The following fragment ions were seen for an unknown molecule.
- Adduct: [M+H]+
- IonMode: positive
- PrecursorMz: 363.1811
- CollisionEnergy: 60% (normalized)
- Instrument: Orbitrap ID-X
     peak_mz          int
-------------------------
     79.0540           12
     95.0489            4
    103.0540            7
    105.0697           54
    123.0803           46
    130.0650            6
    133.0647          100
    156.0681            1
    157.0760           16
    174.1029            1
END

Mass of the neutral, [M+H]+ basis: 363.1811 - 1.0073 = 362.1738 Da
Only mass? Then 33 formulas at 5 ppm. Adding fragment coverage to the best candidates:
C11H20F2N10O2 -0.1 ppm, 93%
C21H22N4O2 -1.2 ppm, 100%
C12H24FN8O2P -1.6 ppm, 100%
C14H19FN10O +3.0 ppm, 100%
C18H23FN4O3 -4.4 ppm, 100%
Candidate C21H22N4O2 preferred (-1.2 ppm, RDBE 13); candidates such as C14H19FN10O achieve the same coverage only with more heteroatom kinds.
Fragment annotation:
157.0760 C10H9N2+, loss of C11H14N2O2
133.0647 C9H9O+, loss of C12H14N4O
130.0650 C9H8N+, loss of C12H15N3O2
105.0697 C8H9+, loss of C13H14N4O2
103.0540 C8H7+, loss of C13H16N4O2
79.0540 C6H7+, loss of C15H16N4O2
Parts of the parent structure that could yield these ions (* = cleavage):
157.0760 *Cc1ccccc1-n1ccnc1
133.0647 *C(=O)c1cc(C)cc(C)c1
105.0697 *c1cc(C)cc(C)c1
103.0540 *c1cc(C)cc(C)c1
This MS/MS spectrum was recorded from Cc1cc(C)cc(C(=O)NCC(=O)NCc2ccccc2-n2ccnc2)c1, which has the formula C21H22N4O2.
